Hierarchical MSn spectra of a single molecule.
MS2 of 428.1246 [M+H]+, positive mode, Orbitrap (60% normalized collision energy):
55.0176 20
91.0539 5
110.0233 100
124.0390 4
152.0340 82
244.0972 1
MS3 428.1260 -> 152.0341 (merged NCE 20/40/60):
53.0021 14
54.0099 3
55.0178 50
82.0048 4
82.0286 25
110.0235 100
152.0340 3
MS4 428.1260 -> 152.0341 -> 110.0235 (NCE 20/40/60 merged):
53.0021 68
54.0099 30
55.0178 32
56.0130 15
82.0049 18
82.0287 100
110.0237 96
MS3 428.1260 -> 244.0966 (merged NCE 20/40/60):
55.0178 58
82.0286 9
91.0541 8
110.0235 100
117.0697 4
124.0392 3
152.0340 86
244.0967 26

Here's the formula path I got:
C23H23ClNO5+ -(C16H17ClO2)-> C7H6NO3+ -(C2H2O)-> C5H4NO2+
C23H23ClNO5+ -(C9H9ClO2)-> C14H14NO3+
{"formula": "C23H22ClNO5", "smiles": "C12CC1C1C=CC2C2C(=O)N(CCC(=O)OC(C)C(=O)c3cccc(Cl)c3)C(=O)C12"}
